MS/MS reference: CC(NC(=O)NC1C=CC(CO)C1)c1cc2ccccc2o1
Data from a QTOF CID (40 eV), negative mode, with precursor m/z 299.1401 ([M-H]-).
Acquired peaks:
**dominant [>30%]** 96.033 [C4H4N2O-] 97.041 [C4H5N2O-] 119.049 [C8H7O-] 160.077 [C10H10NO-]
**intermediate [5-30%]** 193.099
**minor [<5%]** 95.025 [C4H3N2O-] 186.059
CCS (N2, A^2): 168.3
